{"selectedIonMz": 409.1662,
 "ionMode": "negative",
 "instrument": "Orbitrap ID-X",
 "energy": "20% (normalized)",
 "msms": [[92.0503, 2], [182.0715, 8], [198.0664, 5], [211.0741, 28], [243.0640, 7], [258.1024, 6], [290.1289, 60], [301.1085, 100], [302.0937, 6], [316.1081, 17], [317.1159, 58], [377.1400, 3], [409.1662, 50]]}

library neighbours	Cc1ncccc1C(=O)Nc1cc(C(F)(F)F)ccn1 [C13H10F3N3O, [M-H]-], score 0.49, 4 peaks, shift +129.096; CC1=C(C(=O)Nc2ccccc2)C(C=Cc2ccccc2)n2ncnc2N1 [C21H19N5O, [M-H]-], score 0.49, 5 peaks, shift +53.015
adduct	[M-H]-
neutral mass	410.1743
candidate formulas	C19H29F3O4S (-0.9 ppm), C15H20F2N10O2 (-1.0 ppm), C25H22N4O2 (-1.9 ppm), C17H24ClFN8O (-2.6 ppm), C10H29ClFN8O4P (+3.1 ppm); 69 CHNOPSFCl formulas within 5 ppm
formula	C25H22N4O2
precursor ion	C25H21N4O2-
fragments	317.1159 C19H15N3O2-; 316.1081 C19H14N3O2-; 301.1085 C18H13N4O-; 290.1289 C18H16N3O-; 211.0741 C12H9N3O-
smiles	COc1ccccc1C1C(C(=O)Nc2ccccc2)=C(C)Nc2nc3ccccc3n21
